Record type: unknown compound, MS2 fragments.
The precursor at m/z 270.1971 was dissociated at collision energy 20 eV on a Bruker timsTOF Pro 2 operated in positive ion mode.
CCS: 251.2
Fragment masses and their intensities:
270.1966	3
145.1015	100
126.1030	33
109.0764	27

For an [M+H]+ ion, the uncharged species has mass 270.1971 - 1.0073 = 269.1898 Da.
Note: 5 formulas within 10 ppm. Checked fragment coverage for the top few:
C14H24FN3O -1.9 ppm, 38%
C17H23N3 +2.3 ppm, 100%
C7H21F2N9 +3.8 ppm, 62%
C16H28ClN -4.5 ppm, 0%
C11H25F2N3O2 -6.2 ppm, 0%
Formula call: C17H23N3 | +2.3 ppm | RDBE 8
Peak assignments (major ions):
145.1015 C11H13+, loss of C6H11N3
126.1030 C6H12N3+, loss of C11H12
109.0764 C6H9N2+, loss of C11H15N
Fragmentation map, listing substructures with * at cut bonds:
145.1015 *C1CCCc2ccc(C)cc21
126.1030 *NCc1c(C)n[nH]c1C
109.0764 *Cc1c(C)n[nH]c1C
Confirmed: Cc1ccc2c(c1)C(NCc1c(C)n[nH]c1C)CCC2 (C17H23N3).
